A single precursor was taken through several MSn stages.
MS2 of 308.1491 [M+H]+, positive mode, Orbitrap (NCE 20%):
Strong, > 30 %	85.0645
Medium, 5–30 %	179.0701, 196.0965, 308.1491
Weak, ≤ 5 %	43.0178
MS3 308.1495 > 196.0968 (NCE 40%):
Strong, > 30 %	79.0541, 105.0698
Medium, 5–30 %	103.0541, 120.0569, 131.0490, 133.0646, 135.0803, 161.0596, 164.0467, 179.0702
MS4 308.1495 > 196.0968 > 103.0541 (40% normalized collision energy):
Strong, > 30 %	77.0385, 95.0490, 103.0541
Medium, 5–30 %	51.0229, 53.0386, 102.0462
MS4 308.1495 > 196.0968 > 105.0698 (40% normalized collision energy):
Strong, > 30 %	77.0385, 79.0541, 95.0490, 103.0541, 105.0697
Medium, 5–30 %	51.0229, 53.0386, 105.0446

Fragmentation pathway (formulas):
C16H22NO5+ -(C6H8O2)-> C10H14NO3+ -(C2H7NO3)-> C8H7+
C16H22NO5+ -(C6H8O2)-> C10H14NO3+ -(C2H5NO3)-> C8H9+
Based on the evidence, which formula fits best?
C16H21NO5
Putative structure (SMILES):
COc1cc(C(=O)O)ccc1CCNC(=O)C1(C)CCCO1
